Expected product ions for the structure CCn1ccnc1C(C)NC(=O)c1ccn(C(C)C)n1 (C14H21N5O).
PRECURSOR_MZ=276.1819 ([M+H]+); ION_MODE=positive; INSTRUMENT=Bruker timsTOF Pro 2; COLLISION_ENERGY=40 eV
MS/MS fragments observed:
- S 30-100%: 95.0611 / 123.0924
- M 5-30%: 95.0247 / 108.0692 / 137.0719
Ion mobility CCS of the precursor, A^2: 169.8
